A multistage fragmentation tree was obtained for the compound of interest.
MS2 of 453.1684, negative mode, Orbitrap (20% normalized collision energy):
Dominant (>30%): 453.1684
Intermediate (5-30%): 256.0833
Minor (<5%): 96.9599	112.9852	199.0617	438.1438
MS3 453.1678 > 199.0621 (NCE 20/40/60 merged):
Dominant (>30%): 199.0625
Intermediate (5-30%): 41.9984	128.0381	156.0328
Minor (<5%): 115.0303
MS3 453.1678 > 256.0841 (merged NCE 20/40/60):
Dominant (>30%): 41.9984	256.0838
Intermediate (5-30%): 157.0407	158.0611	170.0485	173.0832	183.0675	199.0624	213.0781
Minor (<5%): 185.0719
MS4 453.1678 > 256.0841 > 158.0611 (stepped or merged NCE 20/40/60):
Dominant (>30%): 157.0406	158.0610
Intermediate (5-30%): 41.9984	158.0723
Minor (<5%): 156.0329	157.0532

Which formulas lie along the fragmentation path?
C25H21N6O3- -(C15H14N2O2)-> C10H7N4O-
C25H21N6O3- -(C13H11NO)-> C12H10N5O2-
Adduct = [M-H]-
Formula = C25H22N6O3
Smiles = Cc1nc(-c2ccc(NC(=O)CN3C(=O)NC(C)(c4ccc5ccccc5c4)C3=O)cc2)n[nH]1
